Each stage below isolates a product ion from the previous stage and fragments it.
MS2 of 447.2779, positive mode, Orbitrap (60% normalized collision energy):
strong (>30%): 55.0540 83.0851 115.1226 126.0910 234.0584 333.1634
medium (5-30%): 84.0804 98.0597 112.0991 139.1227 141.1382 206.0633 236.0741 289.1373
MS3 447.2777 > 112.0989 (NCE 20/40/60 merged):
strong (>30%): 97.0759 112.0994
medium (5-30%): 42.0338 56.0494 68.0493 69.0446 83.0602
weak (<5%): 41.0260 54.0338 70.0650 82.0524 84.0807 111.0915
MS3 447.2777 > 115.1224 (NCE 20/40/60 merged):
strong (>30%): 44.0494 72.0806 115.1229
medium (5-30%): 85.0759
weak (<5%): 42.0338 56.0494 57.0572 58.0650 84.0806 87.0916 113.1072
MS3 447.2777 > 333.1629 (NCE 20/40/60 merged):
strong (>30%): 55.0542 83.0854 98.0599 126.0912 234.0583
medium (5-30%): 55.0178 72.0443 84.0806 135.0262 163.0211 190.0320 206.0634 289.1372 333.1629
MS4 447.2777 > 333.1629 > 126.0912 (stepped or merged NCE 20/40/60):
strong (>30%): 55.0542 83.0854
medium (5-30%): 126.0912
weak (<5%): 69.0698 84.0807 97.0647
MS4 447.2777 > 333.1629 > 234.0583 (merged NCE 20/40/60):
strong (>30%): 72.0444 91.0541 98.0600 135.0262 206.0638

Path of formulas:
C24H39N4O2S+ -(C18H27N2O2S)-> C6H12N2+
C24H39N4O2S+ -(C18H24N2O2S)-> C6H15N2+
C24H39N4O2S+ -(C6H14N2)-> C18H25N2O2S+ -(C11H13NOS)-> C7H12NO+
C24H39N4O2S+ -(C6H14N2)-> C18H25N2O2S+ -(C6H13N)-> C12H12NO2S+
Q: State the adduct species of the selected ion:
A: [M+H]+
Q: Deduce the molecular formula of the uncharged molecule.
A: C24H38N4O2S
Q: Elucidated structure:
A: CCN1CCN(CCNC(=O)C2CCc3sc(C(=O)N4CCC(C)CC4)cc3C2)CC1
